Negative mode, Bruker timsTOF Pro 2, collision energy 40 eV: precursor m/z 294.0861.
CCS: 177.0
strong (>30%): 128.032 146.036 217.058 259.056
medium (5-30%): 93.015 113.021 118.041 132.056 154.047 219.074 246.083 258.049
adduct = [M-H]-
candidate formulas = C14H12F3N3O (+0.4 ppm), C16H16ClF2N (-1.9 ppm), C9H10FN9O2 (-2.6 ppm); 35 CHNOPSFCl formulas within 10 ppm
formula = C14H12F3N3O
fragments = 259.056 C13H7F2N3O-, 146.036 C7H4N3O-, 128.032 C6H4F2N-, 113.021 C6H3F2-, 93.015 C6H2F-
smiles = CN(CC(=O)Nc1cc(F)cc(F)c1)c1ncccc1F
